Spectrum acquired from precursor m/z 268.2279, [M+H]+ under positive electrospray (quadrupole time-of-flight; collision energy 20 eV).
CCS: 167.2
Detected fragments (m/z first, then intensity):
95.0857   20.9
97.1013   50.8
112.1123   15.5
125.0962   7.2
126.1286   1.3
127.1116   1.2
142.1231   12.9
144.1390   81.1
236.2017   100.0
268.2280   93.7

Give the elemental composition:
C16H29NO2
Structure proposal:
COCCC1(CNC(=O)C2CCCCCC2)CCC1
